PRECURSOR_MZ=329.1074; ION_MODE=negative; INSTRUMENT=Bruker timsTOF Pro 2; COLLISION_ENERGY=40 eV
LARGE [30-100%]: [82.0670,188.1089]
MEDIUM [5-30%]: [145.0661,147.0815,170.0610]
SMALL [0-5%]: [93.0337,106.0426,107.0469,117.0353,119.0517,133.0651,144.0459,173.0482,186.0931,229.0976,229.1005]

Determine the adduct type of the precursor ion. [M-H]-. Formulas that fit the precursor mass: C16H18N4O2S (-1.1 ppm), C11H13F3N8O (-5.3 ppm), C16H15FN4O3 (+5.6 ppm); 63 CHNOPSFCl formulas within 10 ppm. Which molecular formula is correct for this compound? C16H18N4O2S. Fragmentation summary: 188.1089 C12H14NO-; 170.0610 C11H8NO-; 82.0670 C5H8N-. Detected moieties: urea, benzene ring, furan. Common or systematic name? 3-[1-(1-benzofuran-2-yl)ethyl]-3-ethyl-1-(5-methyl-1,3,4-thiadiazol-2-yl)urea. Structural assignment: c1(C)nnc(NC(=O)N(CC)C(C)c2cc3ccccc3o2)s1.
